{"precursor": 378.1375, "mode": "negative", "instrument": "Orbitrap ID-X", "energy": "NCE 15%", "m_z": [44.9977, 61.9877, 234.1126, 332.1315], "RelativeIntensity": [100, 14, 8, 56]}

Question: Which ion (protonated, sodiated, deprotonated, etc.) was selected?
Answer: [M+HCOO]-
Question: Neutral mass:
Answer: 333.1399
Question: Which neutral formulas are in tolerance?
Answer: C8H21F2N7O3S (-0.5 ppm), C18H23NO3S (-1.7 ppm), C12H22F3NO6 (-1.9 ppm), C11H20FN7O2S (+2.9 ppm), C18H21ClFN3 (-4.5 ppm); 24 CHNOPSFCl formulas within 5 ppm
Question: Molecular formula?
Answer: C18H23NO3S
Question: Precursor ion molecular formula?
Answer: C19H24NO5S-
Question: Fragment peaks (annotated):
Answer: 332.1315 C18H22NO3S-, 234.1126 C13H16NO3-
Question: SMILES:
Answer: CC(C)Oc1ccc(C(=O)NCC(C)(O)Cc2ccsc2)cc1
Question: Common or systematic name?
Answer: N-{2-hydroxy-2-[(thiophen-3-yl)methyl]propyl}-4-(propan-2-yloxy)benzamide
